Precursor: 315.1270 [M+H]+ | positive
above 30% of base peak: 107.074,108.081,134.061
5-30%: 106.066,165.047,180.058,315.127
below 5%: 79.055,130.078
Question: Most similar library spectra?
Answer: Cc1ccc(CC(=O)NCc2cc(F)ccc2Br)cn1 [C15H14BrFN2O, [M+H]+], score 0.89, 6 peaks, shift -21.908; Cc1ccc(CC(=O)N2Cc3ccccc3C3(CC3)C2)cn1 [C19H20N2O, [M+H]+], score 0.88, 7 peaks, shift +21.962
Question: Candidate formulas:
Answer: C18H19ClN2O (+3.6 ppm), C13H19FN4O2S (-4.9 ppm), C21H15FN2 (-7.0 ppm); 43 CHNOPSFCl formulas within 10 ppm
Question: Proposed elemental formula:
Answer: C18H19ClN2O
Question: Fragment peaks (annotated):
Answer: 134.061 C8H8NO+, 108.081 C7H10N+, 107.074 C7H9N+
Question: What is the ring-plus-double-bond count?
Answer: 10
Question: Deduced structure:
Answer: Cc1ccc(CC(=O)N2CCCC2c2ccc(Cl)cc2)cn1
Question: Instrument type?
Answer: Bruker timsTOF Pro 2
Question: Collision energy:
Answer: 40 eV
Question: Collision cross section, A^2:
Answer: 174.0
